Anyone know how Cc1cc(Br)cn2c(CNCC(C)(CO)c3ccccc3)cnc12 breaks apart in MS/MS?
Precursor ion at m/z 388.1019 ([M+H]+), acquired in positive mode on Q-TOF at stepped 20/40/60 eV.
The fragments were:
W (≤ 5 %):
91.0550 [C7H7+], 131.0608 [C8H7N2+], 131.0856 [C10H11+], 169.9603
M (5–30 %):
132.0686 [C8H8N2+], 222.9867 [C9H8BrN2+]
S (> 30 %):
210.9867 [C8H8BrN2+], 388.1025 [C19H23BrN3O+]
Collision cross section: 179.9
